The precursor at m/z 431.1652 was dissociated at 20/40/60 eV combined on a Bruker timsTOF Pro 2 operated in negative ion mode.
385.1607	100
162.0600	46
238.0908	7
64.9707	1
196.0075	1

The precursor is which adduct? [M+HCOO]-. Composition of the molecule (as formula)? C21H26N2O3S. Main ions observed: 385.1607 C21H25N2O3S-; 238.0908 C12H16NO2S-; 162.0600 C6H12NO2S-. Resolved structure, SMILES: O=C(NCCc1ccccc1)c1cccc(S(=O)(=O)N2CCCCCC2)c1.
